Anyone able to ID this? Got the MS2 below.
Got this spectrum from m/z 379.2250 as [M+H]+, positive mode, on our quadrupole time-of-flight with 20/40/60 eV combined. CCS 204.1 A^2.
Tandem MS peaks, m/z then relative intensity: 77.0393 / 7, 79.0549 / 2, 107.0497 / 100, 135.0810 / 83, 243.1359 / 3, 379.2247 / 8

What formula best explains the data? C21H26N6O
Q: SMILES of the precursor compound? CCOc1ccc(CN2CCN(c3ncnc4c3ncn4C3CC3)CC2)cc1
